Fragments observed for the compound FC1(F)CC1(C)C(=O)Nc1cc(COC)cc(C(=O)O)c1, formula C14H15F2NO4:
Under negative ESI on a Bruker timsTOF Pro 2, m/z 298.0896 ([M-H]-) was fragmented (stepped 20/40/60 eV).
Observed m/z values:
298.0911 999
278.0841 190
258.0769 188
254.1002 297
248.0933 34
234.0942 609
214.0872 327
206.0451 52
204.1023 46
199.0633 49
190.0504 185
186.0930 187
184.0769 37
183.0698 28
182.0610 91
168.0450 35
154.0656 33
146.0616 148
114.0361 91
94.0300 87
Ion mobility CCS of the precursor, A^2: 177.3
